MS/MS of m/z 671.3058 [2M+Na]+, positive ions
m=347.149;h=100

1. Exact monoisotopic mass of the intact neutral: 324.1586
2. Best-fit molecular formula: C18H20N4O2
3. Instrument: Bruker timsTOF Pro 2
4. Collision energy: 20 eV
5. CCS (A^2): 259.7
